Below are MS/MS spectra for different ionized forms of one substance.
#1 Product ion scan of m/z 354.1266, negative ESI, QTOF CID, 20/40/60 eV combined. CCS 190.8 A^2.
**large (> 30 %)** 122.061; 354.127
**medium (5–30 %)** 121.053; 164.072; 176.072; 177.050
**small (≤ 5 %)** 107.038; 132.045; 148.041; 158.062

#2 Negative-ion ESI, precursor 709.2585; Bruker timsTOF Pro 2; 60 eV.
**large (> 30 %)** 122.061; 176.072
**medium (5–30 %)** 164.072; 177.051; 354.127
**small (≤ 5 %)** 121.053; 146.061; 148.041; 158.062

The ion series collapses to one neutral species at 355.1339 from 354.1266 as [M-H]-, 355.1329 from 709.2585 as [2M-H]-.
1. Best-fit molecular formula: C19H18FN3O3
2. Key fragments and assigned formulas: from the [M-H]- precursor, 176.072 C10H10NO2-; 164.072 C9H10NO2-; 148.041 C8H6NO2-; 122.061 C7H8NO-; 121.053 C7H7NO-
3. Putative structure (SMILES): Cc1ccc(NC(=O)CCCc2nc(-c3ccc(F)cc3)no2)c(O)c1
